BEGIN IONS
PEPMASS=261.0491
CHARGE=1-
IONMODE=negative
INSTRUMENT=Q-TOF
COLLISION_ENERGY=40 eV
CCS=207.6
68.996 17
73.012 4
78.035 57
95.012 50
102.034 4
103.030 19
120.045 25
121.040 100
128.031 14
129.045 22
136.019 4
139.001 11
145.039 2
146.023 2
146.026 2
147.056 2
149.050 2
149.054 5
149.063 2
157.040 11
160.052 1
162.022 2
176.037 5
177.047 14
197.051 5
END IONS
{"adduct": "[M-H]-", "formula": "C10H9F3N2O3", "fragments": "121.040 C6H5N2O-, 95.012 C3H2F3-, 78.035 C5H4N-", "rdbe": "6", "smiles": "O=C(O)CC(NC(=O)c1ccncc1)C(F)(F)F", "name": "4,4,4-trifluoro-3-[(pyridin-4-yl)formamido]butanoic acid"}
